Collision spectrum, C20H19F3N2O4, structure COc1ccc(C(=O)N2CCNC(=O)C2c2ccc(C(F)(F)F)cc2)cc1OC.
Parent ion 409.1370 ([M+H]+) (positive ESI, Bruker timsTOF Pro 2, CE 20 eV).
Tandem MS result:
409.1374 100
165.0554 66
381.1431 47
208.0977 26
271.0695 7
366.0952 2
Ion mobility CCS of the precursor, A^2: 194.4
